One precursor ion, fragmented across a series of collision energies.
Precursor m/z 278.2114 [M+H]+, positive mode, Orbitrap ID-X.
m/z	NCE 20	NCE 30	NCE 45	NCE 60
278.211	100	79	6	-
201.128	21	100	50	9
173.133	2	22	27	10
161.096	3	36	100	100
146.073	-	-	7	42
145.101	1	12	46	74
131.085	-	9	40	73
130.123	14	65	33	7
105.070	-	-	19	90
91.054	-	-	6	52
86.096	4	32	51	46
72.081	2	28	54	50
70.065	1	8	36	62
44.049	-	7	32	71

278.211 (C17H28NO2+) rules the low-energy spectrum, and 161.096 (C11H13O+) rules the high-energy one.
Formula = C17H27NO2
Smiles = Cc1ccc(OCC(O)C(C)NC(C)C)c2c1CCC2
Name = Zenidolol
